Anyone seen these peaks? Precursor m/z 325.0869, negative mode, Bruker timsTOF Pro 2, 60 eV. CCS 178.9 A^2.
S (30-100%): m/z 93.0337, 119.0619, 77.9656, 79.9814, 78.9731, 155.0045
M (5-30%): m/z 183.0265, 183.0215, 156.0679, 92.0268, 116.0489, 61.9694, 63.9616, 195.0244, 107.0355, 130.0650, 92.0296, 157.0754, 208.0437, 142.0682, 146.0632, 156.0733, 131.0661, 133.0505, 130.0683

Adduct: [M-H]-
Neutral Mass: 326.0936
Fragments: 93.0337 C6H5O-, 79.9814 H2NO2S-, 77.9656 NO2S-
Formula: C14H18N2O5S
Name: 2-(2-cyclopropylmorpholin-4-yl)-5-sulfamoylbenzoic acid
Smiles: NS(=O)(=O)c1ccc(N2CCOC(C3CC3)C2)c(C(=O)O)c1
